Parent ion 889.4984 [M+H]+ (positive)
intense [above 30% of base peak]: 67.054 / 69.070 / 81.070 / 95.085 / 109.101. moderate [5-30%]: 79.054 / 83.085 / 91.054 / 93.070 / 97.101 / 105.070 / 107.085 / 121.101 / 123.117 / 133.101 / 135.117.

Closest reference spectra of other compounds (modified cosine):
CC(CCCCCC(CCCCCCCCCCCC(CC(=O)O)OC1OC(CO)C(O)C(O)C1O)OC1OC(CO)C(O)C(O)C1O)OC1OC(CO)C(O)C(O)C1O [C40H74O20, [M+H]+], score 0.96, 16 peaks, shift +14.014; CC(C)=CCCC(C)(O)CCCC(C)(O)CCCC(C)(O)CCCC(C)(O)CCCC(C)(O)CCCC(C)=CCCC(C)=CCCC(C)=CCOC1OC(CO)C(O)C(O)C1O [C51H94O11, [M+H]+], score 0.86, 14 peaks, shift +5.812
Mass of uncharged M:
888.4930
State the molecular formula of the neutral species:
C41H76O20
Chemical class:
Fatty acyl glycosides
Give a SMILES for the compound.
COC(=O)CC(CCCCCCCCCCCC(CCCCCC(C)OC1OC(CO)C(O)C(O)C1O)OC1OC(CO)C(O)C(O)C1O)OC1OC(CO)C(O)C(O)C1O
What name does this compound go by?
methyl 3,15,21-tris[[3,4,5-trihydroxy-6-(hydroxymethyl)oxan-2-yl]oxy]docosanoate
Instrument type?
Orbitrap ID-X
CE:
NCE 60
